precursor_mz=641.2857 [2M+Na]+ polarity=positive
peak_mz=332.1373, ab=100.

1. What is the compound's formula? C18H19N3O2
2. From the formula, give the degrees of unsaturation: 11
3. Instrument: Bruker timsTOF Pro 2
4. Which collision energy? 40 eV
5. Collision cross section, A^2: 254.1
